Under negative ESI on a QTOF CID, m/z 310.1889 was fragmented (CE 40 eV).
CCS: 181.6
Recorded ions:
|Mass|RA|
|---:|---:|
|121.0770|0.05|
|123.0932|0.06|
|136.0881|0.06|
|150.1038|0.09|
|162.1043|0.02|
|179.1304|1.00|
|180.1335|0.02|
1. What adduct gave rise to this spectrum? [M+HCOO]-
2. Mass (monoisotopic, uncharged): 265.1903
3. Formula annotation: C13H23N5O
4. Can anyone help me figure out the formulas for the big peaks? 179.1304 C9H15N4-; 150.1038 C8H12N3-; 123.0932 C7H11N2-
5. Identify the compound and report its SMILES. CC(C)NC(=O)NCCNc1ccnc(C(C)C)n1
